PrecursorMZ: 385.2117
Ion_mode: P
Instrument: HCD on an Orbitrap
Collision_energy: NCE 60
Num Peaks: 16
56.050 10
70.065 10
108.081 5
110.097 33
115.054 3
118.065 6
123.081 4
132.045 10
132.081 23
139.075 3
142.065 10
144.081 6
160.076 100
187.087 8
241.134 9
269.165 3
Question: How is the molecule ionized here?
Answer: [M+H]+
Question: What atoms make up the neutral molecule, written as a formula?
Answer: C22H28N2O4
Question: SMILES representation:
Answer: c12ccccc1C1(CCN3CC(CC)C(C(=COC)C(=O)OC)CC31)C(=O)N2
